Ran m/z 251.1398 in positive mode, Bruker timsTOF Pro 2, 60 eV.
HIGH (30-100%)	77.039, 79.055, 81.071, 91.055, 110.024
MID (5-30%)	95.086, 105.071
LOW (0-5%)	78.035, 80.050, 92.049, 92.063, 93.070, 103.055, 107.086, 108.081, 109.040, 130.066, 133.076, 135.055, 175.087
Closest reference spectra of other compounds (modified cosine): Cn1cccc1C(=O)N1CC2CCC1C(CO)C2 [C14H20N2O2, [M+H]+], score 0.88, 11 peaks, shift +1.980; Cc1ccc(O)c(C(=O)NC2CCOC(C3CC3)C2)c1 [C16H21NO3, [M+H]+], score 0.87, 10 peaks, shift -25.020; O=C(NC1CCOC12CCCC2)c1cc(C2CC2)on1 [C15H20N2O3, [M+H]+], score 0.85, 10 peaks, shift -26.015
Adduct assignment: [M+H]+
Proposed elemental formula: C13H18N2O3
Which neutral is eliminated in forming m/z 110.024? C8H15NO
What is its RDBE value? 6
Structural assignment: Cc1cc(C(=O)NC2CCOC23CCCC3)no1
